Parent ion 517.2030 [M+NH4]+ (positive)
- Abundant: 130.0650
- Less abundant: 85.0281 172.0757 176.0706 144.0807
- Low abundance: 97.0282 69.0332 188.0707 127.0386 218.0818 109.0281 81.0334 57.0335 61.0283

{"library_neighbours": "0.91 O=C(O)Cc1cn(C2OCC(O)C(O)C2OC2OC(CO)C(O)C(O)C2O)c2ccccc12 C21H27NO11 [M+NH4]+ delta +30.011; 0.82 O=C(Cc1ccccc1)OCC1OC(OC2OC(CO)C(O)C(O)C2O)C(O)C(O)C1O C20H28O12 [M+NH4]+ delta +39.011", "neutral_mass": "499.1690", "candidate_formulas": "C18H34ClN5O5S2 (+0.4 ppm), C22H29NO12 (+0.4 ppm), C18H26ClN9O6 (-0.6 ppm), C35H21N3O (+1.4 ppm); 177 CHNOPSFCl formulas within 5 ppm", "formula": "C22H29NO12", "fragments": "172.0757 C11H10NO+, 130.0650 C9H8N+, 85.0281 C4H5O2+", "diagnostic_ions": "130.0650 = indolylmethyl (quinolinium)", "smiles": "O=C(O)Cc1cn(C2OC(CO)C(O)C(O)C2OC2OC(CO)C(O)C(O)C2O)c2ccccc12", "instrument": "Orbitrap ID-X", "collision_energy": "NCE 60"}
